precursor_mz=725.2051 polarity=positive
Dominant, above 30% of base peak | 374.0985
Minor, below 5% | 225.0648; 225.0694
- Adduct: [2M+Na]+
- Which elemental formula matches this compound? C16H21N3O2S2
- Compound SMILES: O=C(CSCc1nc2ccccc2s1)NCCN1CCOCC1
- Instrument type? Bruker timsTOF Pro 2
- Collision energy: stepped 20/40/60 eV
- Collision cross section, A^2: 264.0
